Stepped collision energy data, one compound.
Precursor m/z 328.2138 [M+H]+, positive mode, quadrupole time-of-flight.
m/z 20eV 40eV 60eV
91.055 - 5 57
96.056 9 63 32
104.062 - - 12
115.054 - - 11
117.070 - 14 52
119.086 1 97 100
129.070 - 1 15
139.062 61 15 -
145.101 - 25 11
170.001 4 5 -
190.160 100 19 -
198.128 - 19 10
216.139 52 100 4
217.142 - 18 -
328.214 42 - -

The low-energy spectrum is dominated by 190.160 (C13H20N+), the high-energy spectrum by 119.086 (C9H11+).
fragments	216.139 C14H18NO+, 198.128 C14H16N+, 190.160 C13H20N+, 145.101 C11H13+, 139.062 C5H7N4O+, 129.070 C10H9+, 119.086 C9H11+, 117.070 C9H9+
formula	C18H25N5O
smiles	CCc1ccc(C2CCCN(C(=O)NCc3ncn(C)n3)C2)cc1
